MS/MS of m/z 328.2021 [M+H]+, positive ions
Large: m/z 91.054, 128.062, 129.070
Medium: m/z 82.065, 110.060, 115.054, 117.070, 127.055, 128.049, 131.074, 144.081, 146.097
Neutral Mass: 327.1947
Formula: C19H25N3O2
Precursor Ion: C19H26N3O2+
Smiles: C1(N)CN(C(=O)Cc2c(CC)noc2CC)CC1c1ccccc1
Instrument: Bruker timsTOF Pro 2
Collision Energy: 60 eV
Ccs: 182.6
